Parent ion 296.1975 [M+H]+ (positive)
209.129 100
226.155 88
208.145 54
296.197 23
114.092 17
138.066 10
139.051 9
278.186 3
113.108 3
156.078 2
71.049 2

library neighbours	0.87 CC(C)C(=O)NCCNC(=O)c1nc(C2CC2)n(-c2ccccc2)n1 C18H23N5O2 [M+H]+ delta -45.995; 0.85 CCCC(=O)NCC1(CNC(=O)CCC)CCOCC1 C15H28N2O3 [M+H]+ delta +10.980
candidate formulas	C15H25N3O3 (+2.1 ppm), C13H27F2N3S (+2.9 ppm), C15H28ClF2N (+8.1 ppm), C12H29N3O3S (-9.3 ppm); 13 CHNOPSFCl formulas within 10 ppm
formula	C15H25N3O3
smiles	CCC(CC)c1cc(C(=O)NCCNC(=O)C(C)C)on1
name	2-methyl-N-(2-{[3-(pentan-3-yl)-1,2-oxazol-5-yl]formamido}ethyl)propanamide
instrument	Bruker timsTOF Pro 2
collision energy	20 eV
ccs	181.7
